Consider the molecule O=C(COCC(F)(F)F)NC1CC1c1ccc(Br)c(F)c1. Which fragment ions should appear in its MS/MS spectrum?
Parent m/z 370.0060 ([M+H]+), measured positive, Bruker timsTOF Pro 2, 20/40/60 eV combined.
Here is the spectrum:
134.053 100
186.956 43
229.998 40
212.971 38
113.021 35
133.045 30
241.998 27
122.053 26
Ion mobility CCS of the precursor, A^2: 175.5
